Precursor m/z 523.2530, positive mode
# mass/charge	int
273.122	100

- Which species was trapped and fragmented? [2M+Na]+
- Neutral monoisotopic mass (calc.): 250.1317
- Formula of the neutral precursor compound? C13H18N2O3
- How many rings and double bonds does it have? 6
- MS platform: Bruker timsTOF Pro 2
- Collision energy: 20 eV
- CCS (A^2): 213.9
